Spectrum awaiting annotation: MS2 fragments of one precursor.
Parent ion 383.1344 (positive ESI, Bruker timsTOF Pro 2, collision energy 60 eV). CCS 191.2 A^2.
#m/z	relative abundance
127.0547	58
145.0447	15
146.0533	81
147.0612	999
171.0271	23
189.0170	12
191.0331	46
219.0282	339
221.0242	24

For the [M+H]+ case the neutral comes to 383.1344 - 1.0073 = 382.1271 Da.
Taking C20H19FN4OS from the 136 candidates at 10 ppm (+2.0 ppm error, RDBE 13).
So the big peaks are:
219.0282 C12H8FOS+, loss of C8H12N4
191.0331 C11H8FS+, loss of C9H12N4O
Observed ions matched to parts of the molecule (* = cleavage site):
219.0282 *C(=O)c1cc(C)c(-c2ccc(F)cc2)s1
191.0331 *c1cc(C)c(-c2ccc(F)cc2)s1
Spectrum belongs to 2-{4-[5-(4-fluorophenyl)-4-methylthiophene-2-carbonyl]piperazin-1-yl}pyrimidine (C20H19FN4OS); structure given as Cc1cc(C(=O)N2CCN(c3ncccn3)CC2)sc1-c1ccc(F)cc1.
